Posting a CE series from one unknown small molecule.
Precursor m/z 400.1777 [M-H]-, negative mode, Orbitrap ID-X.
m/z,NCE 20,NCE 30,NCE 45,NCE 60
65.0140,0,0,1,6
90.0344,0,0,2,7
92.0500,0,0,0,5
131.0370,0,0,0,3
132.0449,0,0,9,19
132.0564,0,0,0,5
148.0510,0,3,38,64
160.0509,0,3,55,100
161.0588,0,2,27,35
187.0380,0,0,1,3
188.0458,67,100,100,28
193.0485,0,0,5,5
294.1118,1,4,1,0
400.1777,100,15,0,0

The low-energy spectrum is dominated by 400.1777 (C23H22N5O2-), the high-energy spectrum by 160.0509 (C8H6N3O-).
Fragments	188.0458 C9H6N3O2-; 161.0588 C8H7N3O-; 160.0509 C8H6N3O-; 148.0510 C7H6N3O-; 132.0449 C8H6NO-
Formula	C23H23N5O2
Smiles	Cc1nc2cc[nH]n2c(=O)c1CC(=O)N(Cc1ccccc1)C(C)c1ccccn1
